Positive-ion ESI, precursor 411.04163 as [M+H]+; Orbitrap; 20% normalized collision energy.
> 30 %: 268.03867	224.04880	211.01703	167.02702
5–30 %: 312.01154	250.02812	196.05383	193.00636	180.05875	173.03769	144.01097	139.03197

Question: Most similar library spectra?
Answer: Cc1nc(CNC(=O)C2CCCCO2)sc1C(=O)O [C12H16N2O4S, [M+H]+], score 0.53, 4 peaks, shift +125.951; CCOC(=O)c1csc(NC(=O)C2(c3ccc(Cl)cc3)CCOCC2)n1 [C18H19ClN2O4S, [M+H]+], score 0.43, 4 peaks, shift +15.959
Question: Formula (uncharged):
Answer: C15H14N4O6S2
Question: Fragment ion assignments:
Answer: 268.03867 C10H10N3O4S+; 224.04880 C9H10N3O2S+; 211.01703 C8H7N2O3S+; 193.00636 C8H5N2O2S+; 167.02702 C7H7N2OS+
Question: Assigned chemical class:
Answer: Lactams / Beta lactams
Question: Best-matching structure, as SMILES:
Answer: Nc1nc(C(=CCC(=O)O)C(=O)NC2C(=O)N3C(C(=O)O)=CCSC23)cs1
Question: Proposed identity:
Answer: ceftibuten
